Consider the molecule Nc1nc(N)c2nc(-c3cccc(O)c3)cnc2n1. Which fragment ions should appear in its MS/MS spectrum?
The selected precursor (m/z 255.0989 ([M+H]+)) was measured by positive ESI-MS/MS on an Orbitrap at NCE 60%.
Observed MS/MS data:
Ion m/z: 43.0292 116.0495 144.0445 159.0554 162.0551 168.0559 169.0399 185.0825 186.0665 187.0506 196.0508 211.0618 213.0776 214.0616 238.0729 255.0993
rel_int: 8 17 23 7 16 7 69 7 12 21 55 7 38 13 100 19
ion: - - - - - - - - - - - - - - [C12H8N5O+] [C12H11N6O+]
